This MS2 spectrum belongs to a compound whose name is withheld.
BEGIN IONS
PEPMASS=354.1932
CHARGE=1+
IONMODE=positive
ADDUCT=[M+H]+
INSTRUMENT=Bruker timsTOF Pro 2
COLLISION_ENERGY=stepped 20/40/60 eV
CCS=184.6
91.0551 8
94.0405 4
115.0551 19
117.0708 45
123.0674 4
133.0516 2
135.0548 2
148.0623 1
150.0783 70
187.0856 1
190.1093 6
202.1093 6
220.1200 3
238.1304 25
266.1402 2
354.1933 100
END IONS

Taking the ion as [M+H]+, the neutral mass is 354.1932 - 1.0073 = 353.1859 Da.
34 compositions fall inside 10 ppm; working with C19H23N5O2 (+2.1 ppm; RDBE 11).
Major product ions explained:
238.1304 C10H16N5O2+, loss of C9H8
202.1093 C10H12N5+, loss of C9H12O2
190.1093 C9H12N5+, loss of C10H12O2
150.0783 C6H8N5+, loss of C13H16O2
117.0708 C9H9+, loss of C10H15N5O2
115.0551 C9H7+, loss of C10H17N5O2
91.0551 C7H7+, loss of C12H17N5O2; benzyl/tropylium
Pieces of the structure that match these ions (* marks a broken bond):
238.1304 *N(C)c1ncnc2c1ncn2C(CO)C(C)O
150.0783 *N(C)c1ncnc2c1ncn2*
117.0708 *C1Cc2ccccc2C1
115.0551 *C1Cc2ccccc2C1
Match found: C19H23N5O2 / CC(O)C(CO)n1cnc2c(N(C)C3Cc4ccccc4C3)ncnc21
